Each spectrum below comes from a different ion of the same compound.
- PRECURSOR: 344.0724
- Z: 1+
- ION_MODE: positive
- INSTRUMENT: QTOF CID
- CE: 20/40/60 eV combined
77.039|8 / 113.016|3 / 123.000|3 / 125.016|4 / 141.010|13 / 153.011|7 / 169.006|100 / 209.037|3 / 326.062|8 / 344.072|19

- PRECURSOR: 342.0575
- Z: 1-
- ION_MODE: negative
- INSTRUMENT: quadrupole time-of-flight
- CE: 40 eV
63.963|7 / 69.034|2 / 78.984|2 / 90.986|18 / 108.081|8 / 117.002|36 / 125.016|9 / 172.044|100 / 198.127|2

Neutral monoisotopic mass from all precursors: 343.0651 from 344.0724 as [M+H]+; 343.0648 from 342.0575 as [M-H]-.
{"formula": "C15H18ClNO4S", "fragments": "from the [M-H]- precursor, 172.044 C7H10NO2S-, 125.016 C7H6Cl-, 117.002 C4H5O2S-, 108.081 C7H10N-, 90.986 C2H3O2S-", "smiles": "C=CCN(Cc1cc(C(=O)O)ccc1Cl)C1CCS(=O)(=O)C1"}
